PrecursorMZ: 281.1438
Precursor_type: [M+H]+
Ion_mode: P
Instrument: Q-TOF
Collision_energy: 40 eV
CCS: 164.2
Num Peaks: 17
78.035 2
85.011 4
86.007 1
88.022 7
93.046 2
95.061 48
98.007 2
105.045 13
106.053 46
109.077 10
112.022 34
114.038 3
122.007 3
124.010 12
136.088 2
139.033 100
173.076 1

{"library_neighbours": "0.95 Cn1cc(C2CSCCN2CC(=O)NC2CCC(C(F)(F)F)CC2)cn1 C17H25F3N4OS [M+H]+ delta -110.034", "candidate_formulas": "C13H26ClO2P (+2.2 ppm), C13H20N4OS (+2.6 ppm), C10H18F2N4O3 (+6.5 ppm), C15H18F2N2O (-7.8 ppm); 18 CHNOPSFCl formulas within 10 ppm", "formula": "C13H20N4OS", "smiles": "Cn1cc(C2CSCCN2CC(=O)NC2CC2)cn1", "name": "N-cyclopropyl-2-[3-(1-methyl-1H-pyrazol-4-yl)thiomorpholin-4-yl]acetamide"}
